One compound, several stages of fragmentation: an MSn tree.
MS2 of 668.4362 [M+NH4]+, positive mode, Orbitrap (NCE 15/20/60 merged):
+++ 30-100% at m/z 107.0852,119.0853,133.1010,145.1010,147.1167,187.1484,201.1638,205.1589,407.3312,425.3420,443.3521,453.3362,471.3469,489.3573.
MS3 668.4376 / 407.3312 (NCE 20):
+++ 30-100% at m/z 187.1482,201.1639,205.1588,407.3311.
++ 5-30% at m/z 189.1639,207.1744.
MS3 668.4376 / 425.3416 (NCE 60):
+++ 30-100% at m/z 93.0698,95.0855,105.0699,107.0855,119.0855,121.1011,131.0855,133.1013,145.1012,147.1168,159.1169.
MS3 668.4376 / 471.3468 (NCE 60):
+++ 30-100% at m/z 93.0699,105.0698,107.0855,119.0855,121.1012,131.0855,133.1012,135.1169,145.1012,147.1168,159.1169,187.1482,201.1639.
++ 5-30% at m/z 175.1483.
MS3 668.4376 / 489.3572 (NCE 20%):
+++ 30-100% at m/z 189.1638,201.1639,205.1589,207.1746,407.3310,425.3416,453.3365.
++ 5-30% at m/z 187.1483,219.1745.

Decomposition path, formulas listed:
C36H62NO10+, minus C7H19NO9 gives C29H43O+
C36H62NO10+, minus C7H17NO8 gives C29H45O2+
C36H62NO10+, minus C6H15NO6 gives C30H47O4+
C36H62NO10+, minus C6H13NO5 gives C30H49O5+
- Candidate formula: C36H58O10
- NP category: Terpenoids > Triterpenoids > Ursane and Taraxastane triterpenoids
- Report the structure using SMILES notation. CC1CCC2(C(=O)OC3OC(CO)C(O)C(O)C3O)CCC3(C)C(=CCC4C5(C)CC(O)C(O)C(C)(C)C5CCC43C)C2C1(C)O
- List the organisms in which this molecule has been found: Rubus ellipticus, Rosa laevigata, Potentilla erecta, Combretum quadrangulare and 12 more
